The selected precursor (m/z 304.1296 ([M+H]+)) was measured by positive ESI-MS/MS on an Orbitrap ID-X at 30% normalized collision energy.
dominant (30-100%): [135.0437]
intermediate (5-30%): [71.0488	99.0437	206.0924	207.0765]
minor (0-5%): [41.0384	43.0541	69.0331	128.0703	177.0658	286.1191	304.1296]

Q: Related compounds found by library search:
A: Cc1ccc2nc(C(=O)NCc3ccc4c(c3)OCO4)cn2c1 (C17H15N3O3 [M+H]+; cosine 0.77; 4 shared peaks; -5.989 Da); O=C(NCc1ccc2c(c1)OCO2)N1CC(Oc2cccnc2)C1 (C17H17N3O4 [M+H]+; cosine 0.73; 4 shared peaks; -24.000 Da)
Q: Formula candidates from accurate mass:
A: C15H17N3O4 (+1.4 ppm), C8H14F5N7 (-2.5 ppm), C12H21ClF3NO2 (+3.4 ppm); 19 CHNOPSFCl formulas within 5 ppm
Q: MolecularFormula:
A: C15H17N3O4
Q: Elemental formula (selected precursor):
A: C15H18N3O4+
Q: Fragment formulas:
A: 286.1191 C15H16N3O3+, 206.0924 C10H12N3O2+, 99.0437 C5H7O2+, 71.0488 C4H7O+, 43.0541 C3H7+
Q: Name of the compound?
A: N-{[5-(4-METHOXYPHENYL)-1,2,4-OXADIAZOL-3-YL]METHYL}OXOLANE-3-CARBOXAMIDE
Q: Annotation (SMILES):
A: COc1ccc(-c2nc(CNC(=O)C3CCOC3)no2)cc1
